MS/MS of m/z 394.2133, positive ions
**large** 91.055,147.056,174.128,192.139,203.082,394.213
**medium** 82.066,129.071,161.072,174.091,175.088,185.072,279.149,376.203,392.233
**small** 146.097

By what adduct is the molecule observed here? [M+H]+. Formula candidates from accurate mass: C16H27N9OS (+0.2 ppm), C23H27N3O3 (+2.0 ppm), C28H27NO (-8.2 ppm); 61 CHNOPSFCl formulas within 10 ppm. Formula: C23H27N3O3. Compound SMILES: O=C(CCCc1ccc2[nH]c(=O)[nH]c2c1)N1CCCC(CO)(c2ccccc2)C1. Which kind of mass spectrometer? Bruker timsTOF Pro 2. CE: 20/40/60 eV combined. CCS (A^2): 190.1.
